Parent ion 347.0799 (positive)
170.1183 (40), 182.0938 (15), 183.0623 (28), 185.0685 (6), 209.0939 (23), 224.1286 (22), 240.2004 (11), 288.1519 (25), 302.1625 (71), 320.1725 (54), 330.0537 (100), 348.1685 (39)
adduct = [M+H]+
formula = C17H15ClN2O4
neutral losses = H3N (ammonia) to 330.0537
smiles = NC(=O)c1cc(NC(=O)CCc2ccc(C(=O)O)cc2)ccc1Cl
instrument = Bruker timsTOF Pro 2
collision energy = 20 eV
ccs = 179.8
